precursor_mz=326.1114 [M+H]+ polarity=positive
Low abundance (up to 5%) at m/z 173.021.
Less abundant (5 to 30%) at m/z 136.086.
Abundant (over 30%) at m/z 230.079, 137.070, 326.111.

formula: C15H14F3N3O2
precursor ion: C15H15F3N3O2+
fragments: 230.079 C11H11F3NO+, 137.070 C7H9N2O+, 136.086 C7H10N3+
smiles: O=C(NCCCn1ncccc1=O)c1ccc(C(F)(F)F)cc1
instrument: Orbitrap ID-X
collision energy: NCE 20%
